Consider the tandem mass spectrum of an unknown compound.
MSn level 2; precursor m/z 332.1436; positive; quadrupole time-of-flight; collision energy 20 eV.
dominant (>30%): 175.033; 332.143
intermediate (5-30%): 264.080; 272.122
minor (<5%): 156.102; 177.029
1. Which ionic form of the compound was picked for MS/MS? [M+H]+
2. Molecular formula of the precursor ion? C17H22N3O2S+
3. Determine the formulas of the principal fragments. 272.122 C15H18N3S+; 264.080 C12H14N3O2S+; 175.033 C9H7N2S+; 156.102 C8H14NO2+
4. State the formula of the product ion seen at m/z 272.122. C15H18N3S+
5. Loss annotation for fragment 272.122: C2H4O2
6. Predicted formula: C17H21N3O2S
7. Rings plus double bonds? 9
8. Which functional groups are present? ester, methoxy, tertiary amine, pyridine, thiazole
9. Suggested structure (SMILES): COC(=O)CN(Cc1csc(-c2ccccn2)n1)C1CCCC1
